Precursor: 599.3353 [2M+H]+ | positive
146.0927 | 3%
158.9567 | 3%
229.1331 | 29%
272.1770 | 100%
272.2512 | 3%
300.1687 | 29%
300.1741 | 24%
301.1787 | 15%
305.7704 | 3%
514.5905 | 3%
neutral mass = 299.1634
formula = C17H21N3O2
smiles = CCC1C(=O)NCCN1Cc1cc(-c2ccc(C)cc2)no1
instrument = Bruker timsTOF Pro 2
collision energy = 40 eV
ccs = 238.0
